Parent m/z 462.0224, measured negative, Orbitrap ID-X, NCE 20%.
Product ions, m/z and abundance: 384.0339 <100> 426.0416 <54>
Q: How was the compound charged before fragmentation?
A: [M+Cl]-
Q: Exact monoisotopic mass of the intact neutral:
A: 427.0532
Q: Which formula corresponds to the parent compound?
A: C20H18BrN3O3
Q: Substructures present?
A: amide; benzene ring; aryl bromide
Q: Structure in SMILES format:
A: Cc1cc(NC(=O)C(Cc2ccccc2)NC(=O)c2cccc(Br)c2)no1
